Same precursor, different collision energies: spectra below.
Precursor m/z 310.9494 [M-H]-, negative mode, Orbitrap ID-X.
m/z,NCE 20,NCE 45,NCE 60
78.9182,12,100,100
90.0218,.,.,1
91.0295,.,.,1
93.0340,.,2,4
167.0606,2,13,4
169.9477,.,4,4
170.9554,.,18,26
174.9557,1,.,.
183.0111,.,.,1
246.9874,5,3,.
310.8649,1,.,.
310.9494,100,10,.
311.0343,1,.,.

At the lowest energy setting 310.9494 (C11H8BrN2O2S-) is the base peak; at the highest, 78.9182 (Br-) is.
{"fragments": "170.9554 C5H4BrN2-; 78.9182 Br-", "formula": "C11H9BrN2O2S", "smiles": "c1ccccc1S(=O)(=O)Nc1ccc(Br)cn1"}
